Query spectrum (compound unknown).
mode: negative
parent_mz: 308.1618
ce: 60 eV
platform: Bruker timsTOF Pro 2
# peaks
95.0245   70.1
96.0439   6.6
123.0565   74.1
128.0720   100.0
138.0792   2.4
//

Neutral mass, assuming [M-H]-: 308.1618 + 1.0073 = 309.1691 Da.
20 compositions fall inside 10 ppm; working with C15H23N3O4 (+0.7 ppm; RDBE 6).
The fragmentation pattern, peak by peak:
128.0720 C6H10NO2-, loss of C9H12N2O2
123.0565 C6H7N2O-, loss of C9H15NO3
96.0439 C5H6NO-, loss of C10H16N2O3
95.0245 C4H3N2O-, loss of C11H19NO3
This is 1-[3-(3-tert-butyl-1,2,4-oxadiazol-5-yl)propanoyl]-3-methylpyrrolidine-3-carboxylic acid (C15H23N3O4): CC1(C(=O)O)CCN(C(=O)CCc2nc(C(C)(C)C)no2)C1
